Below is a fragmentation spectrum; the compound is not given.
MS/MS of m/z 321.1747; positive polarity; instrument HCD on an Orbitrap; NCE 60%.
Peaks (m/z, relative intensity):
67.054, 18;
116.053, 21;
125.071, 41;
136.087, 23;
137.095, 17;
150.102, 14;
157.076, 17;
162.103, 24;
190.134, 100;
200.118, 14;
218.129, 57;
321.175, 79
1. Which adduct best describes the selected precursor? [M+H]+
2. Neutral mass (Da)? 320.1671
3. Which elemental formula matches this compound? C16H24N4OS
4. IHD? 7
5. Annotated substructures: amide, thioether, piperidine, pyrimidine
6. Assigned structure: Cc1cc(N2CCCC(C(=O)N3CCSCC3)C2)nc(C)n1
